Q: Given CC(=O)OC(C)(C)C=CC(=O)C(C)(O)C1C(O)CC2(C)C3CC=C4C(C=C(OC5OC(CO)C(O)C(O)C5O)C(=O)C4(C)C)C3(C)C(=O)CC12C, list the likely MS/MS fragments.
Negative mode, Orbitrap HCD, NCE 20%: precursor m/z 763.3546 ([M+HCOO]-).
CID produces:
Product m/z	RA
59.0135	13
309.2055	19
495.2719	12
657.3263	13
717.3472	100
